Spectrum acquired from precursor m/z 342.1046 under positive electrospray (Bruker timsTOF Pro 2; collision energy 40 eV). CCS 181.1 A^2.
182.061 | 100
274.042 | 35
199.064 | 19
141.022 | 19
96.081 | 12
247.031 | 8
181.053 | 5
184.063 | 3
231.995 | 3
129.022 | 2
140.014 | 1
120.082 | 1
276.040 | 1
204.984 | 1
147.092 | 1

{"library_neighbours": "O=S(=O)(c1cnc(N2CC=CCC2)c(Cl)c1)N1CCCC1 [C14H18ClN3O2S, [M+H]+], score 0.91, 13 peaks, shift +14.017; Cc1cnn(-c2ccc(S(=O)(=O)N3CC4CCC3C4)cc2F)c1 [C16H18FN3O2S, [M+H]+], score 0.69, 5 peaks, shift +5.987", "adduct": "[M+H]+", "neutral_mass": "341.0965", "candidate_formulas": "C15H20ClN3O2S (+2.5 ppm), C11H20ClN3O7 (-4.8 ppm), C11H18F3N5S2 (+5.1 ppm), C24H11N3 (+5.9 ppm), C15H17ClFN3O3 (+9.0 ppm); 80 CHNOPSFCl formulas within 10 ppm", "formula": "C15H20ClN3O2S", "precursor_ion": "C15H21ClN3O2S+", "fragments": "274.042 C10H13ClN3O2S+, 247.031 C9H12ClN2O2S+, 181.053 C9H10ClN2+, 141.022 C6H6ClN2+, 96.081 C6H10N+", "neutral_losses": "C5H8 (isoprene (C5H8)) to 274.042", "groups": "sulfonamide; pyridine; pyrrolidine; aryl chloride", "smiles": "CC1=CCN(c2ncc(S(=O)(=O)N3CCCC3)cc2Cl)CC1"}
